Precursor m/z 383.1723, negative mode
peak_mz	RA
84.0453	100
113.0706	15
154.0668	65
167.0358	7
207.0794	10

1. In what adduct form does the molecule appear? [M+HCOO]-
2. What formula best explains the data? C19H22N4O2
3. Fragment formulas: 154.0668 C11H8N-; 113.0706 C5H9N2O-; 84.0453 C4H6NO-
4. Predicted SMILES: CC(=O)NC1CN(C(=O)NC(C)c2ccc(-c3ccncc3)cc2)C1
5. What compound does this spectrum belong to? 3-acetamido-N-{1-[4-(pyridin-4-yl)phenyl]ethyl}azetidine-1-carboxamide
6. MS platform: Bruker timsTOF Pro 2
7. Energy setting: 60 eV
8. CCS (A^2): 199.6
